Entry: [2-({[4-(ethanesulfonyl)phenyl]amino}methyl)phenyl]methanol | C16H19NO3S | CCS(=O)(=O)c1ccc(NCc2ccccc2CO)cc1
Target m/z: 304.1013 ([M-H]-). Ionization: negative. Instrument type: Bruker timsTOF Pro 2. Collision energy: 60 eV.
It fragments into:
63.963 ... 6 O2S-
76.032 ... 23 C6H4-
77.040 ... 12 C6H5-
91.043 ... 100 C6H5N-
93.003 ... 17 C2H5O2S-
102.035 ... 19 C7H4N-
102.040 ... 4
104.050 ... 14 C7H6N-
107.038 ... 74
116.051 ... 9 C8H6N-
118.032 ... 6
120.045 ... 10
120.048 ... 5
139.994 ... 38 C6H4O2S-
155.004 ... 28 C6H5NO2S-
177.070 ... 2 C14H9-
180.080 ... 5
181.091 ... 10
192.082 ... 8 C14H10N-
196.078 ... 99
